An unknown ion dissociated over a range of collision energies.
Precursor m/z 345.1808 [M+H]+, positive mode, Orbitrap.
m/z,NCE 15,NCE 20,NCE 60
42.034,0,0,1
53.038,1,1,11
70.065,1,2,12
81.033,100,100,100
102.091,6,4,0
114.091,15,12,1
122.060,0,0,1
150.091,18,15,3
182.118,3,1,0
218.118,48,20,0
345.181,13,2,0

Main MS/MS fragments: 218.118 C13H16NO2+, 150.091 C9H12NO+, 114.091 C6H12NO+, 81.033 C5H5O+, 70.065 C4H8N+, 53.038 C4H5+
Deduce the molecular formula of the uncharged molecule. C19H24N2O4
Top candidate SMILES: CCOc1ccccc1NC(=O)N(Cc1ccco1)C1CCOCC1
